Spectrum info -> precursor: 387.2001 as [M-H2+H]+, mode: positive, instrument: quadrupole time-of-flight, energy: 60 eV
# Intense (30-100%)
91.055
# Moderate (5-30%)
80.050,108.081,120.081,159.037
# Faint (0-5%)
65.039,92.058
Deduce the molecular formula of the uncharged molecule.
C21H26F2N4O
Formula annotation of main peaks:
159.037 C6H5F2N2O+, 91.055 C7H7+, 80.050 C5H6N+
Characteristic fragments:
91.055 = benzyl/tropylium
Inferred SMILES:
n1(C)cc(C(=O)NCC2CN(Cc3ccccc3)CC23CCC3)c(C(F)F)n1
